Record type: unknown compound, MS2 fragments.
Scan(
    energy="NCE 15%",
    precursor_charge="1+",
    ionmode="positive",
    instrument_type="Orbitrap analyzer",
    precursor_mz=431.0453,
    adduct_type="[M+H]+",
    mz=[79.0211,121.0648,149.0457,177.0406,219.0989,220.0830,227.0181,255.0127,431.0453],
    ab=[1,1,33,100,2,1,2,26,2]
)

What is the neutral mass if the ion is [M+H]+? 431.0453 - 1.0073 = 430.0380 Da.
Allowing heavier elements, C17H15BrN6O3 fits at -2.0 ppm (RDBE 13).
Observed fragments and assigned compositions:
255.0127 C10H12BrN2O+, loss of C7H4N4O2
177.0406 C7H5N4O2+, loss of C10H11BrN2O
149.0457 C6H5N4O+, loss of C11H11BrN2O2
Substructure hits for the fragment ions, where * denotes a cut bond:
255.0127 *N1CCNC(=O)C1c1ccccc1Br
177.0406 *C(=O)Cn1ncn2nccc2c1=O
149.0457 *Cn1ncn2nccc2c1=O
Taken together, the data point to O=C1NCCN(C(=O)Cn2ncn3nccc3c2=O)C1c1ccccc1Br (C17H15BrN6O3).
Note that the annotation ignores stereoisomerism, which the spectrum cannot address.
